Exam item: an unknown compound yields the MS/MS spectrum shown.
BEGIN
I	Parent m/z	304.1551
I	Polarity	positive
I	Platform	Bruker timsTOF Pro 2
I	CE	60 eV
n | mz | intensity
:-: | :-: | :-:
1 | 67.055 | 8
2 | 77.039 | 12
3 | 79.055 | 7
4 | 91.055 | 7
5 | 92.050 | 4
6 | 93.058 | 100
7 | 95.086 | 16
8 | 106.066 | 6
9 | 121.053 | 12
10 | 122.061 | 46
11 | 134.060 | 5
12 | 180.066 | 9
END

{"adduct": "[M+H]+", "neutral_mass": "303.1471", "precursor_ion": "C17H22NO4+", "formula": "C17H21NO4", "smiles": "Cc1cc(OCC(=O)O)ccc1NC(=O)C1CCC=CCC1"}
